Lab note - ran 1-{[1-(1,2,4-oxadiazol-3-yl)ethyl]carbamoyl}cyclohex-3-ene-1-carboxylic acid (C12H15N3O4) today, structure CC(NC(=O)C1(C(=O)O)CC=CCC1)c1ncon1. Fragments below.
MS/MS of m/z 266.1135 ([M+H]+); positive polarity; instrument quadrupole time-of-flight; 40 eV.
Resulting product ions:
moz=69.0455 ab=2.4
moz=77.0393 ab=36.8
moz=79.0549 ab=100.0
moz=81.0707 ab=13.0
moz=97.0403 ab=24.4
moz=97.0655 ab=7.1
moz=107.0499 ab=6.6
moz=114.0667 ab=4.3
moz=140.0462 ab=3.2
CCS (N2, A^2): 155.5
